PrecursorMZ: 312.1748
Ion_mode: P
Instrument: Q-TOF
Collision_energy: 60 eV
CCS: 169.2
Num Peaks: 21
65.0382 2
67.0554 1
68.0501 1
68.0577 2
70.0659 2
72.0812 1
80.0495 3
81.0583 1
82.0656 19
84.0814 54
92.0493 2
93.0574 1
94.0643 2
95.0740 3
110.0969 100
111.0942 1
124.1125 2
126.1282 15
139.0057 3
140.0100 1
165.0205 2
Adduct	[M+H]+
Formula	C15H25N3O2S
Smiles	Cc1ccncc1S(=O)(=O)N(C)C1CCN(C(C)C)CC1
Name	N,4-dimethyl-N-[1-(propan-2-yl)piperidin-4-yl]pyridine-3-sulfonamide
